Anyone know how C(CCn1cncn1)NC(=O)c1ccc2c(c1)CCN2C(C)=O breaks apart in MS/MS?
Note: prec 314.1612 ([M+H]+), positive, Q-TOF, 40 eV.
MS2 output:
idx | mz | RA | Annotation
1 | 118.0657 | 78 | C8H8N+
2 | 146.0609 | 999 | C9H8NO+
3 | 188.0713 | 667 | C11H10NO2+
4 | 245.1292 | 75 | C14H17N2O2+
CCS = 182.3
